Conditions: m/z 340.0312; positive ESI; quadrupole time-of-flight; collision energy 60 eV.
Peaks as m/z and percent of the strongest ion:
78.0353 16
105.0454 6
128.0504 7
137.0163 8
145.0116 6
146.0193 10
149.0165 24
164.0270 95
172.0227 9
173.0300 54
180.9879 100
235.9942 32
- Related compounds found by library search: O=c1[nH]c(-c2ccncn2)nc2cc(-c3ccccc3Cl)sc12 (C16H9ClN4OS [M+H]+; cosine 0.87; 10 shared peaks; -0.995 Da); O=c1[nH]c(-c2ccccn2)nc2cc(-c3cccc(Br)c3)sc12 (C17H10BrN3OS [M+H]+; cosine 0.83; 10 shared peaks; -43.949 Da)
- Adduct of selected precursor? [M+H]+
- What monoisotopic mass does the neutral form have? 339.0233
- Possible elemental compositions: C11H15Cl2F4NS (+0.3 ppm), C17H10ClN3OS (+1.8 ppm), C7H14Cl2F2N5O2P (+2.7 ppm), C9H17Cl2F2N3S2 (+8.9 ppm); 105 CHNOPSFCl formulas within 10 ppm
- Proposed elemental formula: C17H10ClN3OS
- RDB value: 14
- Candidate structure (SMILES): O=c1[nH]c(-c2ccccn2)nc2cc(-c3ccccc3Cl)sc12
